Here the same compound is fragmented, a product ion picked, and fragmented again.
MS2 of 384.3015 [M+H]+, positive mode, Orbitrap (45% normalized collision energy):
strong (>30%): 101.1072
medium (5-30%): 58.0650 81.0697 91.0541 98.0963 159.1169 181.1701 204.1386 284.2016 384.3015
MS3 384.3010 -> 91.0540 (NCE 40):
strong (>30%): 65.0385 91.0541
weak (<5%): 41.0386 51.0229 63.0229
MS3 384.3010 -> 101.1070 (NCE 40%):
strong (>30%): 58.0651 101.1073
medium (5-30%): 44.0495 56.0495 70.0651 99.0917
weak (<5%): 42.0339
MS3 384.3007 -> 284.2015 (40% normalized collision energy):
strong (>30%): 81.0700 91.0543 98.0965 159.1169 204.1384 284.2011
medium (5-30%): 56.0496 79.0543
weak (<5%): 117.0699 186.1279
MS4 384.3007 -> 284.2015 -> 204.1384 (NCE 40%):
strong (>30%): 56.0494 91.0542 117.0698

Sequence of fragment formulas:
C24H38N3O+ -(C17H31N3O)-> C7H7+
C24H38N3O+ -(C19H25NO)-> C5H13N2+
C24H38N3O+ -(C5H12N2)-> C19H26NO+ -(C6H8)-> C13H18NO+
1. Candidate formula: C24H37N3O
2. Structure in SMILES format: CN1CCN(C2CCC(NC(=O)C3CCC(c4ccccc4)CC3)CC2)CC1
